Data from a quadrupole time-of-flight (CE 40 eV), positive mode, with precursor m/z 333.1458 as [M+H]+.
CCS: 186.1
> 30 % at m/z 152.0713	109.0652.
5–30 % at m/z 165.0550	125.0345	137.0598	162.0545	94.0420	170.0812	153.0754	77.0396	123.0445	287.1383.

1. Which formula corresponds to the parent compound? C17H20N2O5
2. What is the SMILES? COc1cccc(C(NC(=O)c2cc(C(C)(C)C)on2)C(=O)O)c1
